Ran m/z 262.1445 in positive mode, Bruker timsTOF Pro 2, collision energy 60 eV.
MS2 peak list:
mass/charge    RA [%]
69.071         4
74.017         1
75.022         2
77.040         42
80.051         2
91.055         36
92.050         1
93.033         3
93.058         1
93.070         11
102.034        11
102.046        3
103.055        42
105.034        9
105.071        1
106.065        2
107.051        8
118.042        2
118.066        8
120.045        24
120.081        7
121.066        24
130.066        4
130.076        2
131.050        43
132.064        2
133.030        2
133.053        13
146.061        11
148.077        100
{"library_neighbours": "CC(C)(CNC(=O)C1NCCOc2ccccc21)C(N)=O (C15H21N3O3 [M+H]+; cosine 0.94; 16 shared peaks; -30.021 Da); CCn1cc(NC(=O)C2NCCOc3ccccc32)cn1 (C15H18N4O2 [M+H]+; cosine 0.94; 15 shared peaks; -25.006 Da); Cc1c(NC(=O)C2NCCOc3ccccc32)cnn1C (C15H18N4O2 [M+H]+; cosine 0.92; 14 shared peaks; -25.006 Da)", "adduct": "[M+H]+", "neutral_mass": "261.1365", "formula": "C15H19NO3", "fragments": "148.077 C9H10NO+, 131.050 C9H7O+, 103.055 C8H7+", "diagnostic_ions": "91.055 = benzyl/tropylium; 77.040 = phenyl", "smiles": "CC(C)=CCN1CCOc2ccccc2C1C(=O)O"}
